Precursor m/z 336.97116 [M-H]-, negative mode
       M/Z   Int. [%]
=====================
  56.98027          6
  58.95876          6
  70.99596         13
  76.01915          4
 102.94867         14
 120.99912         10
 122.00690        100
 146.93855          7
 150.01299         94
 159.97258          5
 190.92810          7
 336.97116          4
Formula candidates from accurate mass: C16H6ClF3OS (+1.3 ppm), C13H5Cl2FN4O2 (+3.2 ppm), C13H8Cl2N4OS (-3.4 ppm); 51 CHNOPSFCl formulas within 5 ppm. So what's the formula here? C13H8Cl2N4OS. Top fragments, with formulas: 159.97258 C6H4Cl2N-; 150.01299 C6H4N3S-. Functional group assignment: urea; benzene ring; aryl chloride. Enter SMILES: O=C(Nc1ccc(Cl)c(Cl)c1)Nc1ccc2nnsc2c1. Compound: BTdCPU. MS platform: Orbitrap ID-X, MSn scans merged into one pseudo-MS2. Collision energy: NCE 15/20/40/60 merged.
